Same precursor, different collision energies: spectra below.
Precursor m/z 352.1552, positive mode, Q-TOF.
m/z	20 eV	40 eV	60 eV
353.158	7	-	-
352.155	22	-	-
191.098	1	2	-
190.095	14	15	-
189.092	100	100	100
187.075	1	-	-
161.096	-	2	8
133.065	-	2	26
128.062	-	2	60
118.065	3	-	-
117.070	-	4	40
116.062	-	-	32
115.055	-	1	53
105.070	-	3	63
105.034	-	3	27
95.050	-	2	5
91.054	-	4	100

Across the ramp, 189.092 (C12H13O2+) is the base peak at the low end and 91.054 (C7H7+) at the high end.
- Fragmented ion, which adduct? [M+H]+
- Annotate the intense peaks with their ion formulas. 189.092 C12H13O2+; 133.065 C9H9O+; 128.062 C10H8+; 117.070 C9H9+; 116.062 C9H8+; 115.055 C9H7+; 105.070 C8H9+; 105.034 C7H5O+
- Formula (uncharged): C21H21NO4
- Please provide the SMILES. O=C(O)C1CN(C(=O)c2ccc(C3CCOCC3)cc2)c2ccccc21
- What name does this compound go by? 1-[4-(oxan-4-yl)benzoyl]-2,3-dihydro-1H-indole-3-carboxylic acid
